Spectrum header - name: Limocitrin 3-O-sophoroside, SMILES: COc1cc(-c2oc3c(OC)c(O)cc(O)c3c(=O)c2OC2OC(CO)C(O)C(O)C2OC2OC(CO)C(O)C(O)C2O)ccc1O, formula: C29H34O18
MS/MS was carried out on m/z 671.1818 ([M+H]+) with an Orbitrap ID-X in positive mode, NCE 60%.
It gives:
{332.0526,100[C16H12O8+] 347.0758,39[C17H15O8+] 85.0280,17[C4H5O2+] 301.0344,15[C15H9O7+] 300.0265,7[C15H8O7+] 97.0280,6[C5H5O2+] 289.0343,6[C14H9O7+] 69.0331,6[C4H5O+]}
